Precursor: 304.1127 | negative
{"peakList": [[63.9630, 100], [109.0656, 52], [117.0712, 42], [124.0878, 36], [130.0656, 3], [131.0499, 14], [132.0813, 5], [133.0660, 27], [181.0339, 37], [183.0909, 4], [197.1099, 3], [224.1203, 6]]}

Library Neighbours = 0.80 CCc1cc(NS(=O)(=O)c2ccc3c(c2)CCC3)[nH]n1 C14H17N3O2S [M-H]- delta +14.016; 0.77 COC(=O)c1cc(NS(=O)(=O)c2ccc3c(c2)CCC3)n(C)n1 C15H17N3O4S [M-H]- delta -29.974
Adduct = [M-H]-
Formula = C15H19N3O2S
Groups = sulfonamide; benzene ring; pyrazole
Name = N-(1,3,4-trimethyl-1H-pyrazol-5-yl)-2,3-dihydro-1H-indene-5-sulfonamide
Smiles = Cc1nn(C)c(NS(=O)(=O)c2ccc3c(c2)CCC3)c1C
Instrument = Bruker timsTOF Pro 2
Collision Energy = 60 eV
Ccs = 172.2
